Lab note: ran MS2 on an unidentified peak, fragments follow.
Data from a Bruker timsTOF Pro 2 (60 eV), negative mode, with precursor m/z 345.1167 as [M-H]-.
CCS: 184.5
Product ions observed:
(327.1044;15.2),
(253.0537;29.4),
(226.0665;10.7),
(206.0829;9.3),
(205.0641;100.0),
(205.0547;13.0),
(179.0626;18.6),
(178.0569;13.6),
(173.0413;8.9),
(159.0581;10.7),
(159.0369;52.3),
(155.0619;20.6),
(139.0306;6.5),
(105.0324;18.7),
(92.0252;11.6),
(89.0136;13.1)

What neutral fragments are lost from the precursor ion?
H2O (water) to 327.1044
Molecular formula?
C20H15FN4O
Please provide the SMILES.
Cc1ccc(C(=O)Nc2c(-c3ccc(F)cc3)nc3ncccn23)cc1
